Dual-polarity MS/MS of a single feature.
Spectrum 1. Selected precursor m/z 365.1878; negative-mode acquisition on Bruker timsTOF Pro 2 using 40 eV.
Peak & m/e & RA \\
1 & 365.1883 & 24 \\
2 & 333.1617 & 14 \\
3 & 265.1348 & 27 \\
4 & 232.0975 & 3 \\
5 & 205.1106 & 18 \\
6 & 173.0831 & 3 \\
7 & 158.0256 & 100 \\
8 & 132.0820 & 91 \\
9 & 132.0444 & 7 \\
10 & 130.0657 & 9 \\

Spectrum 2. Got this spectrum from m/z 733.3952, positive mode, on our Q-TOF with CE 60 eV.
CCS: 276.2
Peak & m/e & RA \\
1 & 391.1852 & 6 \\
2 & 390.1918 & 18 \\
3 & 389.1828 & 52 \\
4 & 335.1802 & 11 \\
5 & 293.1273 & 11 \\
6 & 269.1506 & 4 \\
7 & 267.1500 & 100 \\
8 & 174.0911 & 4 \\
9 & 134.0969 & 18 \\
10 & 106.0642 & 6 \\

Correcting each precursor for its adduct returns 366.1951 from 365.1878 as [M-H]-, 366.1940 from 733.3952 as [2M+H]+.
Empirical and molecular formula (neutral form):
C22H26N2O3
Which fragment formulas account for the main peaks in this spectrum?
from the [M-H]- precursor, 333.1617 C21H21N2O2-; 265.1348 C17H17N2O-; 205.1106 C12H15NO2-; 158.0256 C9H4NO2-; 132.0820 C9H10N-
Proposed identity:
3-methoxy-N-{4-[2-oxo-2-(1,2,3,4-tetrahydroquinolin-1-yl)ethyl]phenyl}butanamide
Write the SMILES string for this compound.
COC(C)CC(=O)Nc1ccc(CC(=O)N2CCCc3ccccc32)cc1
